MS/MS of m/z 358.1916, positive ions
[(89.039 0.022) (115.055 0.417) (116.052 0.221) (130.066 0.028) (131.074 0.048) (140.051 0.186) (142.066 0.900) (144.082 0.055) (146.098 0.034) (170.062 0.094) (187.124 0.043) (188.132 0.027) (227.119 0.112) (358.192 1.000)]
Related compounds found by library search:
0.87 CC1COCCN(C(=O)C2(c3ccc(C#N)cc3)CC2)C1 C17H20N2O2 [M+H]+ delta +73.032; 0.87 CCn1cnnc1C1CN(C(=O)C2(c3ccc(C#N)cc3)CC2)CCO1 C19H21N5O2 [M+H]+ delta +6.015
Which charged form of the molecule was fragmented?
[M+H]+
Which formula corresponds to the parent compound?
C23H23N3O
Degree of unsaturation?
14
Structure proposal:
C1(C(=O)N2CCCN3c4ccccc4CC3C2)(c2ccc(C#N)cc2)CC1
Which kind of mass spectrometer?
Bruker timsTOF Pro 2
CE:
stepped 20/40/60 eV
CCS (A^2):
177.2
